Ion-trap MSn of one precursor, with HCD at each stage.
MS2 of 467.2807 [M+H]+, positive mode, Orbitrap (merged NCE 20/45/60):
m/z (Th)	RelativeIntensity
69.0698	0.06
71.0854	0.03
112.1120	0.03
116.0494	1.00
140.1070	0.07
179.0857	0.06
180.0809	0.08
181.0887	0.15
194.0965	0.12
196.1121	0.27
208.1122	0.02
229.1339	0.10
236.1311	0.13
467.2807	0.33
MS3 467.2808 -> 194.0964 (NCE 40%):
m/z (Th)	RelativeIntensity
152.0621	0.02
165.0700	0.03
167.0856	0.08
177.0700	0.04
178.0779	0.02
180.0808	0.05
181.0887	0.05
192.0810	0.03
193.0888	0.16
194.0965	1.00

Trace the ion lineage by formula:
C30H35N4O+ -(C16H23N3O)-> C14H12N+
FORMULA	C30H34N4O
SMILES	c1ccccc1-c1ccccc1N1CCN(CCCCCC(=O)NCc2ccc(C#N)cc2)CC1
